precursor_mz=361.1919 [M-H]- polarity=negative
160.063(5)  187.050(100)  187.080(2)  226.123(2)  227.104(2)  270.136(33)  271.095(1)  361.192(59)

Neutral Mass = 362.1994
Candidate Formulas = C13H24F2N8O2 (+0.4 ppm), C23H26N2O2 (-0.7 ppm), C14H28FN6O2P (-1.0 ppm); 21 CHNOPSFCl formulas within 5 ppm
Formula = C23H26N2O2
Fragments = 270.136 C16H18N2O2-, 187.050 C10H7N2O2-, 160.063 C9H8N2O-
Rdbe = 12
Smiles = O=C(Nc1ccc2c(c1)CCC(=O)N2Cc1ccccc1)C1CCCCC1
Instrument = Orbitrap ID-X
Collision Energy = merged NCE 20/45/60
